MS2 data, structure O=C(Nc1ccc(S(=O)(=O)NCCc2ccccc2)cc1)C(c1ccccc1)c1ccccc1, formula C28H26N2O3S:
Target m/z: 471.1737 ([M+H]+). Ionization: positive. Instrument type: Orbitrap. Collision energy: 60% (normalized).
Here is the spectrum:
```text
m/z:91.054, relInt:97
m/z:92.049, relInt:218
m/z:105.069, relInt:241
m/z:108.044, relInt:279
m/z:132.044, relInt:103
m/z:152.062, relInt:88
m/z:156.011, relInt:91
m/z:167.085, relInt:999
m/z:180.081, relInt:210
m/z:209.083, relInt:133
```
